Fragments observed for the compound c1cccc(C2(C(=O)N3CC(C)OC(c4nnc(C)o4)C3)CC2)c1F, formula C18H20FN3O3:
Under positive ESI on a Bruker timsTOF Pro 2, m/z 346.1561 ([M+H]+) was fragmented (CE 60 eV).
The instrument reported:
abundant [> 30 %]	109.0450; 115.0545; 133.0453; 135.0609
low abundance [≤ 5 %]	83.0295
CCS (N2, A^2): 173.9
